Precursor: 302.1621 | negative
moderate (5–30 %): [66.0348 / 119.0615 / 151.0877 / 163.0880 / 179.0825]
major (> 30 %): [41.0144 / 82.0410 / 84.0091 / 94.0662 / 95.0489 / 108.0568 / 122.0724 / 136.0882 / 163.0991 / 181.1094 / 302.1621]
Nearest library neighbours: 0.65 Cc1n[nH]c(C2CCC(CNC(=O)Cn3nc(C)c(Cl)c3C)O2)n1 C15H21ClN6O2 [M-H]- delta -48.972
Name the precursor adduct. [M-H]-
Determine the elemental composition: C15H21N5O2
Write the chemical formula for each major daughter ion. 181.1094 C8H13N4O-, 163.0991 C8H11N4-, 122.0724 C6H8N3-, 94.0662 C6H8N-, 82.0410 C3H4N3-
Proposed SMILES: Cc1cc(C)c(C(=O)NCC2CCC(c3n[nH]c(C)n3)O2)[nH]1
Instrument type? Orbitrap ID-X, MSn scans merged into one pseudo-MS2
CE: NCE 20/30/40/60 merged
